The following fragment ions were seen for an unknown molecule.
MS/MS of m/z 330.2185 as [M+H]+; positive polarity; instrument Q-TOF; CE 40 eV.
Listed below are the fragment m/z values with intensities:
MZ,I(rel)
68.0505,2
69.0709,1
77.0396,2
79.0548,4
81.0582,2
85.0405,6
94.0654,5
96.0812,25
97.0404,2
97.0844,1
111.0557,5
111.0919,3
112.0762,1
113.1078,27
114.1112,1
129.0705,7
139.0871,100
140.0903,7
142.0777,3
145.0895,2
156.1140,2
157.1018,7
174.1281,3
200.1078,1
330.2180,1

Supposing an [M+H]+ ion, M works out to 330.2185 - 1.0073 = 329.2112 Da.
Accurate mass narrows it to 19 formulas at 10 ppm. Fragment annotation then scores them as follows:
C16H28FN3O3 -0.7 ppm, 85%
C19H27N3O2 +2.7 ppm, 93%
C12H24FN9O +7.4 ppm, 88%
C19H27N3O2 accounts for the largest share of fragment intensity and is selected (+2.7 ppm, RDBE 8).
Fragment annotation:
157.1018 C12H13+, loss of C7H15N3O2
139.0871 C7H11N2O+, loss of C12H17NO
129.0705 C10H9+, loss of C9H19N3O2
113.1078 C6H13N2+, loss of C13H15NO2
111.0557 C5H7N2O+, loss of C14H21NO
96.0812 C6H10N+, loss of C13H18N2O2
94.0654 C6H8N+, loss of C13H20N2O2
85.0405 C3H5N2O+, loss of C16H23NO
79.0548 C6H7+, loss of C13H21N3O2
With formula C19H27N3O2, the structure that explains the spectrum is CCC1(CNC(=O)N2CC3CCC2CN3)OCCc2ccccc21.
